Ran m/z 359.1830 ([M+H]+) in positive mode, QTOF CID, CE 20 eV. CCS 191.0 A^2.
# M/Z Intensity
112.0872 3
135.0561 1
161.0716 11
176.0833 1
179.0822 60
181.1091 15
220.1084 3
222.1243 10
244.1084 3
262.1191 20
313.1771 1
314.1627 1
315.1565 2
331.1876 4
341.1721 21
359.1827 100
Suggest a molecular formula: C17H22N6O3
RDB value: 10
Which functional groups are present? amide, lactam, piperazine, pyrazole
Top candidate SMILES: CC1Cc2c(C(=O)N3CCN(c4cnn(C)c4)C(=O)C3)n[nH]c2C(C)O1
